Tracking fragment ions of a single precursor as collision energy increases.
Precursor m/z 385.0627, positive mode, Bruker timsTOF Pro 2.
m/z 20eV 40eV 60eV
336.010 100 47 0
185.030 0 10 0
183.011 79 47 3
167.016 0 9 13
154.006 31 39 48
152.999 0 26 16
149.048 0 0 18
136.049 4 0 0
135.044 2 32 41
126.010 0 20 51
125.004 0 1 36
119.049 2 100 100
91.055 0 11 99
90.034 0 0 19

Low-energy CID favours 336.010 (C15H11ClNO4S+), whereas high-energy CID favours 119.049 (C8H7O+).
Which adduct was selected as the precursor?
[M+NH4]+
For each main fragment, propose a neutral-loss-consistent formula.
336.010 C15H11ClNO4S+; 183.011 C8H7O3S+; 167.016 C8H7O2S+; 154.006 C7H5ClNO+; 152.999 C7H5O2S+; 135.044 C8H7O2+; 126.010 C6H5ClN+; 125.004 C6H5OS+
Give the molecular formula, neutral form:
C16H14ClNO5S
Compound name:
methyl 2-chloro-5-(2,3-dihydro-1-benzofuran-5-sulfonamido)benzoate
Structure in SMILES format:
O1CCc2cc(S(=O)(=O)Nc3ccc(Cl)c(C(=O)OC)c3)ccc21
